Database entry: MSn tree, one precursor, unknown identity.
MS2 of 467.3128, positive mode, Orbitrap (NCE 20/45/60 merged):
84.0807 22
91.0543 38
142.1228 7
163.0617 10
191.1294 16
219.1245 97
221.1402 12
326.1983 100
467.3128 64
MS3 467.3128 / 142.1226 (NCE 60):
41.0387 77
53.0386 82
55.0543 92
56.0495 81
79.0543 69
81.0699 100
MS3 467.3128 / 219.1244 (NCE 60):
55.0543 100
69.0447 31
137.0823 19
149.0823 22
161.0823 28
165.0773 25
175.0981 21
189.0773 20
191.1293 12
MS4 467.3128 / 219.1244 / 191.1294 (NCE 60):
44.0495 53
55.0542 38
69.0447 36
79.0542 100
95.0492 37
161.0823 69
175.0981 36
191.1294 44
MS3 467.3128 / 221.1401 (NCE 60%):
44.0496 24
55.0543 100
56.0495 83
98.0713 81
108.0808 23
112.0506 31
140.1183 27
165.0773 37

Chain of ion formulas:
C26H39N6O2+, minus C18H23N5O gives C8H16NO+
C26H39N6O2+, minus C15H24N2O gives C11H15N4O+, minus CO gives C10H15N4+
C26H39N6O2+, minus C15H22N2O gives C11H17N4O+
adduct	[M+H]+
formula	C26H38N6O2
smiles	CC(C)CNc1nc(N2CCN(CC3CCCOC3)CC2)ncc1C(=O)NCc1ccccc1
